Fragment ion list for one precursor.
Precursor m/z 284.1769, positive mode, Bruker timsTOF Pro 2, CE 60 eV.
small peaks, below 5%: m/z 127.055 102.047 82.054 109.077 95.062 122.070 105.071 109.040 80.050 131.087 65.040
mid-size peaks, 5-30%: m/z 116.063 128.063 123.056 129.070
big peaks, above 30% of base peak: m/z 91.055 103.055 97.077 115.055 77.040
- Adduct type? [M+H]+
- What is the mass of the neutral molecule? 283.1685
- Exercise: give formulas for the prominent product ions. 115.055 C9H7+, 103.055 C8H7+, 97.077 C5H9N2+, 91.055 C7H7+, 77.040 C6H5+
- What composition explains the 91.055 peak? C7H7+
- m/z 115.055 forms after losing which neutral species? C8H15N3O
- Which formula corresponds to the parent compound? C17H21N3O
- Which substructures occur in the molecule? amide, benzene ring, pyrazole
- Give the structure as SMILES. Cc1cnn(C)c1C(=O)N(C)CC1(c2ccccc2)CC1
- Best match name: N,1,4-trimethyl-N-[(1-phenylcyclopropyl)methyl]-1H-pyrazole-5-carboxamide
